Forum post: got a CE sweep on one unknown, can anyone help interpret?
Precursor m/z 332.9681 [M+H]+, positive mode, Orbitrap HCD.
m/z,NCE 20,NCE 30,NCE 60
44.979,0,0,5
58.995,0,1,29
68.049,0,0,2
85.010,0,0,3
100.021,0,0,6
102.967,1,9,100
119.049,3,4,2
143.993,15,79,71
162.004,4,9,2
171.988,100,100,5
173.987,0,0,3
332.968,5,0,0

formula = C12H10Cl2N2OS2
smiles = Cc1csc(SCC(=O)Nc2c(Cl)cccc2Cl)n1
name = N-(2,6-dichlorophenyl)-2-[(4-methyl-1,3-thiazol-2-yl)sulfanyl]acetamide
